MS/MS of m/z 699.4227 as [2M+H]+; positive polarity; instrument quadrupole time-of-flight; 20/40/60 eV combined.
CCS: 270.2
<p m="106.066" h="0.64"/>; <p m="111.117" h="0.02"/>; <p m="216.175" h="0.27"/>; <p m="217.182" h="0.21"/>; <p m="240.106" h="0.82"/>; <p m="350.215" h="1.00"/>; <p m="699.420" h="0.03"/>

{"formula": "C20H31NO2S", "groups": "aniline nitrogen; benzene ring; long alkyl chain", "smiles": "c1(NC2CCCCCCC2)cccc(CS(=O)C2CCOCC2)c1", "name": "N-{3-[(oxane-4-sulfinyl)methyl]phenyl}cyclooctanamine"}
